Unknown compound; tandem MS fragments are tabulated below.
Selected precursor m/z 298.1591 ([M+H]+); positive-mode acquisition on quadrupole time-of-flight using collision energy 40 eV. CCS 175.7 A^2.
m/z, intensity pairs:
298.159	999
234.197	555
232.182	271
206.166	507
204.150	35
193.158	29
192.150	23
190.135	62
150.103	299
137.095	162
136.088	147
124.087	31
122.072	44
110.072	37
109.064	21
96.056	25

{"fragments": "234.197 C14H24N3+; 232.182 C14H22N3+; 206.166 C12H20N3+; 150.103 C8H12N3+; 136.088 C7H10N3+", "neutral_losses": "O2S (sulfur dioxide) to 234.197", "formula": "C14H23N3O2S", "rdbe": "5", "smiles": "C1CCCC(CCc2nnc3n2CCS(=O)(=O)CC3)C1", "name": "3-(2-cyclohexylethyl)-5H,6H,8H,9H-7lambda6-[1,2,4]triazolo[4,3-d][1,4]thiazepine-7,7-dione"}
